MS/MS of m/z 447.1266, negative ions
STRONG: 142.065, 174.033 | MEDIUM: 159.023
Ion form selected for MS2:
[M+Cl]-
Formula:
C21H24N4O3S
Degrees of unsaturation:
12
What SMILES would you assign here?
CCn1cnc(S(=O)(=O)N2CCC(C(=O)Nc3cccc4ccccc34)CC2)c1
Compound:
1-[(1-ETHYL-1H-IMIDAZOL-4-YL)SULFONYL]-N-(NAPHTHALEN-1-YL)PIPERIDINE-4-CARBOXAMIDE
Instrument:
Orbitrap ID-X
Which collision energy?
NCE 60
